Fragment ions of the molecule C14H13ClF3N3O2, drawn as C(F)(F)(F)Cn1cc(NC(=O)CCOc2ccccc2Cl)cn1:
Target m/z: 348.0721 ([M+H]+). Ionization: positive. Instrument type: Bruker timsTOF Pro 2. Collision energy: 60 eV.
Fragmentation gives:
**abundant, above 30% of base peak** 110.0215; 110.9999; 77.0388 [C6H5+]; 138.0404
**less abundant, 5-30%** 113.0154 [C6H6Cl+]; 122.0355; 192.0384; 141.0098 [C7H6ClO+]; 164.0435 [C5H5F3N3+]; 96.0561 [C4H6N3+]; 83.0103 [C2H2F3+]; 172.0326
Ion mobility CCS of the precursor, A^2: 175.7
